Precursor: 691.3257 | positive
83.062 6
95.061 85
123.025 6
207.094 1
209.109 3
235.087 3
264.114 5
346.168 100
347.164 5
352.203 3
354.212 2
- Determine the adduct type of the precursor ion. [2M+H]+
- Exact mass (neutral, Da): 345.1601
- Top-ranked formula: C17H20FN5O2
- Contained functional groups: amide, urea, benzene ring, piperazine, pyrazole, aryl fluoride
- Structure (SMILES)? Cc1[nH]ncc1CNC(=O)N1CCN(C(=O)c2cccc(F)c2)CC1
- Instrument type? Bruker timsTOF Pro 2
- Energy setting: stepped 20/40/60 eV
- Collision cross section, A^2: 241.9
